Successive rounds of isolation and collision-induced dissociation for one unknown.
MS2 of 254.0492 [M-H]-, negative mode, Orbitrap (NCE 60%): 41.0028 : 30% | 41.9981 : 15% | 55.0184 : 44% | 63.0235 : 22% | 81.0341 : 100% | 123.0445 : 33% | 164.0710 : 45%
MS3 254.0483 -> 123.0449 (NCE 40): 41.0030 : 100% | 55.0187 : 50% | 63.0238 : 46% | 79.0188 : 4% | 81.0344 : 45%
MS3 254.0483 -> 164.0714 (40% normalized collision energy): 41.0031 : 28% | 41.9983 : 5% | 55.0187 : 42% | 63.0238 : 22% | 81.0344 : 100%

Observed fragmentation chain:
C11H12NO4S- -(C2H2O2S)-> C9H10NO2-
1. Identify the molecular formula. C11H13NO4S
2. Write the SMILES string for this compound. Cc1ccoc1C(=O)NC1(C(=O)O)CCSC1
